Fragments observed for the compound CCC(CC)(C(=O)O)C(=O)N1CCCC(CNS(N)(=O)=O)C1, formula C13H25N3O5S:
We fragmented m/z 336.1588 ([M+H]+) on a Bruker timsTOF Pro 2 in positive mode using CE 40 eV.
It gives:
[69.071 9 | 84.082 3 | 96.082 11 | 97.065 17 | 98.097 19 | 109.007 7 | 113.108 8 | 115.077 3 | 115.123 32 | 123.091 3 | 139.088 6 | 141.103 100 | 177.070 27 | 193.171 4 | 203.049 8 | 211.180 2]
